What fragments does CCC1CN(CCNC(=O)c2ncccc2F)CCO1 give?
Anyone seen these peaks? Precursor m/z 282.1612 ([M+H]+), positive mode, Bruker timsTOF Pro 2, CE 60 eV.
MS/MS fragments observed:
123.0355;1.00 <C6H4FN2+>
96.0246;0.88 <C5H3FN+>
76.0183;0.13 <C5H2N+>
124.0200;0.06 <C6H3FNO+>
103.0294;0.05 <C6H3N2+>
167.0616;0.03 <C8H8FN2O+>
98.0408;0.03 <C5H5FN+>
